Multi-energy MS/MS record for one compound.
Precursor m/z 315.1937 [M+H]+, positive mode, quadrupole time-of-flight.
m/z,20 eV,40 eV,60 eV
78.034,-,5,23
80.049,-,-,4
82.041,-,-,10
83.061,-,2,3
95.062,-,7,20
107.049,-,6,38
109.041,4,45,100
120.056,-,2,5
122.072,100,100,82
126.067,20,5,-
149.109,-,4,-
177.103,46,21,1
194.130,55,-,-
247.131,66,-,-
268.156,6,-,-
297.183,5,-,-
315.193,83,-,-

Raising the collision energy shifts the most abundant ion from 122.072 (C6H8N3+) to 109.041 (C5H5N2O+).
Formula	C16H22N6O
Smiles	Cc1cc(C(=O)NC2(c3nnc[nH]3)CCC2)nn1C(C)C1CC1
